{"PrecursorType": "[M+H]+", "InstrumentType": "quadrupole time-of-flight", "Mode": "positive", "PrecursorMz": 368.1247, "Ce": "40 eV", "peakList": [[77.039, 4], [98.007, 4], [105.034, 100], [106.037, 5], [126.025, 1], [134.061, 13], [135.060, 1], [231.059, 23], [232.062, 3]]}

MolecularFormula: C17H19F2N3O2S. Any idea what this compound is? N-[(4-{[2-(difluoromethyl)morpholin-4-yl]methyl}-1,3-thiazol-2-yl)methyl]benzamide. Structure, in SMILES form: O=C(NCc1nc(CN2CCOC(C(F)F)C2)cs1)c1ccccc1.
